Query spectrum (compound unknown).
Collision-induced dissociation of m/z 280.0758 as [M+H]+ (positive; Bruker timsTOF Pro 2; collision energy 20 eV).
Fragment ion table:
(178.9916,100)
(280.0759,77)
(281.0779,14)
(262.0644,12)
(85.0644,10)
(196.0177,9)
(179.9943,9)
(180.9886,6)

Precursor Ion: C12H14N3O3S+
Fragments: 262.0644 C12H12N3O2S+, 196.0177 C7H6N3O2S+, 178.9916 C7H3N2O2S+, 85.0644 C5H9O+
Neutral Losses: H2O (water) to 262.0644
Formula: C12H13N3O3S
Rdbe: 8
Groups: amide; thiazole; pyrimidine
Smiles: C1CCOC1CNC(=O)c1cnc2sccn2c1=O
